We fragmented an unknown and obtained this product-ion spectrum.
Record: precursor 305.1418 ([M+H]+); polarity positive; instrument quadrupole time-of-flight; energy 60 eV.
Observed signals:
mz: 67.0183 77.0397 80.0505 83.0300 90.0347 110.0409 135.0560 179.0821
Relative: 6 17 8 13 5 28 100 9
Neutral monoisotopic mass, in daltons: 304.1336. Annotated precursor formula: C15H18FN4O2+. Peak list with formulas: 179.0821 C9H11N2O2+, 110.0409 C6H5FN+. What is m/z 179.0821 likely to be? C9H11N2O2+. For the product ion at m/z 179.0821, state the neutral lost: C6H7FN2. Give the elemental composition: C15H17FN4O2. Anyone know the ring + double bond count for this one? 9. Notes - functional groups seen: amide, pyridine, pyrazole, aryl fluoride. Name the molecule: rac-(5R,7S)-N-[(5-fluoropyridin-2-yl)methyl]-5,7-dimethyl-1H,4H,5H,7H-pyrano[3,4-c]pyrazole-3-carboxamide. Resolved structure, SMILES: CC1Cc2c(C(=O)NCc3ccc(F)cn3)n[nH]c2C(C)O1.
